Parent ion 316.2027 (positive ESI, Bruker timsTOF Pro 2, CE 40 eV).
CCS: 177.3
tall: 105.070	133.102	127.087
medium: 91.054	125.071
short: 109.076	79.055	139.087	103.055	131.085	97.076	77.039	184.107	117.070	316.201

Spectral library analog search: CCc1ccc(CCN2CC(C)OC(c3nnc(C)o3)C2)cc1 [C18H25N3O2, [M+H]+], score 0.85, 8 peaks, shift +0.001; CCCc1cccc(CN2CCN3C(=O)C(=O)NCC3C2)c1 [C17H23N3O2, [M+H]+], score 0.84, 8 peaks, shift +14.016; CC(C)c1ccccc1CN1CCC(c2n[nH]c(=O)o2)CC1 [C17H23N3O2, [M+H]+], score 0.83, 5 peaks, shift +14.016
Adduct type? [M+H]+
MONOISOTOPIC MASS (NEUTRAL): 315.1947
What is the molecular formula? C18H25N3O2
Assign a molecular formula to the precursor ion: C18H26N3O2+
Assigned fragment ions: 133.102 C10H13+; 127.087 C6H11N2O+; 125.071 C6H9N2O+; 105.070 C8H9+; 91.054 C7H7+
Anything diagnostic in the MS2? 91.054 = benzyl/tropylium; 77.039 = phenyl
Ring/double-bond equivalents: 8
Notes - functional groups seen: amide; benzene ring; pyrazole
Enter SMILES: CCc1ccc(C(C)NC(=O)COc2c(C)nn(C)c2C)cc1
